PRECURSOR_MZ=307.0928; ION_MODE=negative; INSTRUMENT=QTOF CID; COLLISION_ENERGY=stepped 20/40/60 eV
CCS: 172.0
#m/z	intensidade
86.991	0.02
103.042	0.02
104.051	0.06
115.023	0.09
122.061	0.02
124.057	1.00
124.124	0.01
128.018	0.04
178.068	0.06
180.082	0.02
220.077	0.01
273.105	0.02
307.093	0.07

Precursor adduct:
[M-H]-
Q: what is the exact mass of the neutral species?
308.0995
Which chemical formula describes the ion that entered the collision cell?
C15H16FN2O2S-
Give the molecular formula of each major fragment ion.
178.068 C10H9FNO-; 124.057 C7H7FN-; 104.051 C7H6N-
Formula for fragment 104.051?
C7H6N-
Proposed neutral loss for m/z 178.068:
C5H7NOS
What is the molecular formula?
C15H17FN2O2S
In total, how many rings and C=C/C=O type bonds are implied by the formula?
8
What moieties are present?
amide; thioether; benzene ring; aryl fluoride
What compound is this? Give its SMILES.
Cc1cc(CSC(C)C(=O)Nc2ccc(C)c(F)c2)on1
